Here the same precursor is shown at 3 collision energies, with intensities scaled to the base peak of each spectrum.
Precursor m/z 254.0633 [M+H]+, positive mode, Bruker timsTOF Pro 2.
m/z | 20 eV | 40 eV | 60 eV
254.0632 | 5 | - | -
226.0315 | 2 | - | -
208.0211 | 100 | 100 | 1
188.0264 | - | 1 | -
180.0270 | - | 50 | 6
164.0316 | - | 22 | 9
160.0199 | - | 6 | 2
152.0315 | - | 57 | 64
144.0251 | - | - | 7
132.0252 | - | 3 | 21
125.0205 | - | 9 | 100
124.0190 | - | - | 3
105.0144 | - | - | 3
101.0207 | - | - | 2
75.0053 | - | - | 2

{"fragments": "208.0211 C10H4F2NO2+, 180.0270 C9H4F2NO+, 164.0316 C9H4F2N+, 152.0315 C8H4F2N+", "formula": "C12H9F2NO3", "smiles": "CCOC(=O)c1cnc2c(F)cc(F)cc2c1O"}
